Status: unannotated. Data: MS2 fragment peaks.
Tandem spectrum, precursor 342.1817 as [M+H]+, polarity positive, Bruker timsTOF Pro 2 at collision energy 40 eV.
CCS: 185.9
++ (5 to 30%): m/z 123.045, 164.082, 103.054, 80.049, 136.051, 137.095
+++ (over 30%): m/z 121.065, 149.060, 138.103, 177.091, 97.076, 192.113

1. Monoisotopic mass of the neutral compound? 341.1739
2. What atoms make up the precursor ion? C19H24N3O3+
3. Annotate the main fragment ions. 192.113 C10H14N3O+; 177.091 C11H13O2+; 149.060 C9H9O2+; 138.103 C7H12N3+; 121.065 C8H9O+
4. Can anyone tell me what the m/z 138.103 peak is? C7H12N3+
5. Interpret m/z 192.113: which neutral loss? C9H10O2
6. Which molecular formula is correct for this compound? C19H23N3O3
7. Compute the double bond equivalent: 10
8. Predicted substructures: amide; benzene ring; pyrazole
9. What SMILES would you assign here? CCOc1ccc2c(c1)CC(C(=O)Nc1cn(C)nc1C1CC1)CO2
